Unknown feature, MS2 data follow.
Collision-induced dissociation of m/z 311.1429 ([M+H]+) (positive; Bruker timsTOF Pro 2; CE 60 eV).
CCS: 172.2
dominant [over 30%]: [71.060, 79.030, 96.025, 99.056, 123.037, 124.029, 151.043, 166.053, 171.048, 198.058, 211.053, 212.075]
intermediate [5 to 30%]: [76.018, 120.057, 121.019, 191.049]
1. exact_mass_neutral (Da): 310.1354
2. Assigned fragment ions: 212.075 C8H8F2N5+, 171.048 C6H5F2N4+, 99.056 C4H7N2O+, 79.030 C4H3N2+, 71.060 C3H7N2+
3. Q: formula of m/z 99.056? C4H7N2O+
4. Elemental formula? C13H16F2N6O
5. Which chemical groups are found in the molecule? lactam, aniline nitrogen, piperazine
6. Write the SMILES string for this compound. CCCC1C(=O)NCCN1c1ccc2nnc(C(F)F)n2n1
